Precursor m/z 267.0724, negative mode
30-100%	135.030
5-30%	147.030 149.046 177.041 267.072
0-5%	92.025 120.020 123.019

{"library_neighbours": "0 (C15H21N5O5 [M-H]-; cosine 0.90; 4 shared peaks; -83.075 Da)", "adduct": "[M-H]-", "candidate_formulas": "C11H13FN4OS (+1.0 ppm), C13H17ClN2S (-1.6 ppm), C10H20O4S2 (-2.3 ppm), C10H12N4O5 (-4.1 ppm); 13 CHNOPSFCl formulas within 5 ppm", "formula": "C10H12N4O5", "class": "Pyrazolo3,4-dpyrimidine glycosides", "groups": "alcohol; pyrazole; pyrimidine", "smiles": "C1(O)C(CO)OC(n2ncc3c(O)ncnc32)C1O", "name": "(2R,3S,4R,5R)-2-(hydroxymethyl)-5-(4-hydroxypyrazolo[3,4-d]pyrimidin-1-yl)oxolane-3,4-diol", "instrument": "Orbitrap ID-X", "collision_energy": "45% (normalized)"}
